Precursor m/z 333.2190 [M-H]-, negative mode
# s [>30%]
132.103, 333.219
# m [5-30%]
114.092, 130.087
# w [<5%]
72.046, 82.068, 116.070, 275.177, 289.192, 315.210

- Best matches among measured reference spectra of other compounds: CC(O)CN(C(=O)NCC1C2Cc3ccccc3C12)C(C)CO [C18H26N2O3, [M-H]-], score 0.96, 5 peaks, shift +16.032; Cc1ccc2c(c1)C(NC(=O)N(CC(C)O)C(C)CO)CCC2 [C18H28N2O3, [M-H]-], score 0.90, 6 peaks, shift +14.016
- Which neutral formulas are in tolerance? C16H31FN2O4 (-1.5 ppm), C19H30N2O3 (+1.9 ppm), C13H31N6O2P (+5.0 ppm), C12H27FN8O2 (+6.5 ppm), C17H29F3N2O (+9.2 ppm); 16 CHNOPSFCl formulas within 10 ppm
- Identify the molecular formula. C19H30N2O3
- Fragment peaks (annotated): 132.103 C6H14NO2-, 130.087 C6H12NO2-, 114.092 C6H12NO-
- Hydrogen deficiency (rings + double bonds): 6
- Connectivity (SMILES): CC(O)CN(C(=O)NC1CCC(c2ccccc2)CC1)C(C)CO
- Annotated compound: 3-(1-hydroxypropan-2-yl)-3-(2-hydroxypropyl)-1-(4-phenylcyclohexyl)urea
- MS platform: Bruker timsTOF Pro 2
- Energy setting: stepped 20/40/60 eV
- CCS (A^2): 194.9
